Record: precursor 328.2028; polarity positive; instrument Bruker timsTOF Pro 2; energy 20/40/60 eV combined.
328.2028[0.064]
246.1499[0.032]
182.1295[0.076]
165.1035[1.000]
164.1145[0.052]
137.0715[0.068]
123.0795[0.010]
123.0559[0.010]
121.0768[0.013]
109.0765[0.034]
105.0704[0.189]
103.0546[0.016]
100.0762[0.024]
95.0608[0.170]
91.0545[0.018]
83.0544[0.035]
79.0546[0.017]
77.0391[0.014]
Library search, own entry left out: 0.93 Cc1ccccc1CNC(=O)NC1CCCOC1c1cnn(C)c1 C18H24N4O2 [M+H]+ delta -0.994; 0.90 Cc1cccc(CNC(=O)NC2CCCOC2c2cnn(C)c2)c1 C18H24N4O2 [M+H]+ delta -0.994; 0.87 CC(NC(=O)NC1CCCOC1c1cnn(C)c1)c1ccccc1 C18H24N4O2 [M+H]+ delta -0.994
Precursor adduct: [M+H]+
Possible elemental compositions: C19H25N3O2 (+2.6 ppm), C15H31ClFNO3 (-6.5 ppm), C24H25N (-9.7 ppm); 28 CHNOPSFCl formulas within 10 ppm
Determine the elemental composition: C19H25N3O2
Note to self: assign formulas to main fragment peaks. 165.1035 C9H13N2O+; 105.0704 C8H9+; 95.0608 C5H7N2+
SMILES: C(=O)(CC(C)c1ccccc1)NC1CCCOC1c1cnn(C)c1
